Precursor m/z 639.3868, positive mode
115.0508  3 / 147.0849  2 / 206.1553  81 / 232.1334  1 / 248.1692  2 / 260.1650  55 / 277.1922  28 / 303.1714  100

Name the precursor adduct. [2M+H]+
Empirical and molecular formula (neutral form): C17H25N3O3
Identify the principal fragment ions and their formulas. 303.1714 C17H23N2O3+; 277.1922 C16H25N2O2+; 260.1650 C16H22NO2+; 206.1553 C13H20NO+
Name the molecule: (3-{4-[(3-methoxyphenyl)methyl]piperidin-1-yl}-3-oxopropyl)urea
Give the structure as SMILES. COc1cccc(CC2CCN(C(=O)CCNC(N)=O)CC2)c1
Instrument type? Bruker timsTOF Pro 2
CE: 60 eV
Collision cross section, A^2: 243.5
